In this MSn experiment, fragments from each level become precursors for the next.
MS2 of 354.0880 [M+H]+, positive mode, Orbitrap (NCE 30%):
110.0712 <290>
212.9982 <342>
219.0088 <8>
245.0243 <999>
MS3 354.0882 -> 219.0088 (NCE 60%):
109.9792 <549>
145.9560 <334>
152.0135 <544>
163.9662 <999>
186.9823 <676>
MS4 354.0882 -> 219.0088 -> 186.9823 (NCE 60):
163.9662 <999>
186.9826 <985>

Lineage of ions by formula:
C15H18Cl2N5O+ -(C7H9N3)-> C8H9Cl2N2O+ -(CH4O)-> C7H5Cl2N2+
FORMULA	C15H17Cl2N5O
NAME	3,5-dichloro-2-[(2S,4R)-4-methoxy-2-{5H,6H,7H-pyrrolo[2,1-c][1,2,4]triazol-3-yl}pyrrolidin-1-yl]pyridine
SMILES	C1Cc2nnc(C3CC(OC)CN3c3ncc(Cl)cc3Cl)n2C1
